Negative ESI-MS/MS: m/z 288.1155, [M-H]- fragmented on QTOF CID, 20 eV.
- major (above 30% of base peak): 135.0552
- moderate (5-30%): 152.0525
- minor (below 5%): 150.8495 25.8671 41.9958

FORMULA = C15H16FN3O2
FRAGMENTS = 152.0525 C8H7FNO-, 135.0552 C7H7N2O-
SMILES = Cc1c(F)cccc1C(=O)NC1(c2ncc[nH]2)CCOC1
